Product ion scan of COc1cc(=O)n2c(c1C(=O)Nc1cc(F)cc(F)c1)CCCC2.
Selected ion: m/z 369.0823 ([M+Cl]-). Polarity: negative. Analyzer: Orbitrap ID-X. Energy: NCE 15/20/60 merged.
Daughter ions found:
mass      Abund
41.9980   2
94.0292   13
120.0813  2
128.0310  34
148.0760  17
154.0102  5
163.0629  8
178.0865  6
319.0898  3
333.1056  100
369.0838  3
